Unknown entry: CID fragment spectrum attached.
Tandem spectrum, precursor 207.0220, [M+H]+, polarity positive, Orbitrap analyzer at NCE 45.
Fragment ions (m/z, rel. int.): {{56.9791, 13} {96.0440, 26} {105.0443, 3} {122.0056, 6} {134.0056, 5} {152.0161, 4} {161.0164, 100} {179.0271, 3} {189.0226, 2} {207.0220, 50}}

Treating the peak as [M+H]+ leaves a neutral of 207.0220 - 1.0073 = 206.0147 Da.
8 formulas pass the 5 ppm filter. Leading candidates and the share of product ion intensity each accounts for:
C8H8ClFO3 +0.6 ppm, 62%
C9H6N2O2S -1.3 ppm, 99%
C6H4F2N2O4 +3.9 ppm, 2%
Fragment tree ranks C9H6N2O2S first (-1.3 ppm, RDBE 8).
Working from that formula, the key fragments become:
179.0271 C8H7N2OS+, loss of carbon monoxide (CO)
161.0164 C8H5N2S+, loss of formic acid (or H2O + CO) (CH2O2)
Structural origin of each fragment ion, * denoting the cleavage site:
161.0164 *c1csc(-c2ccccn2)n1
The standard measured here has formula C9H6N2O2S and structure O=C(O)c1csc(-c2ccccn2)n1.
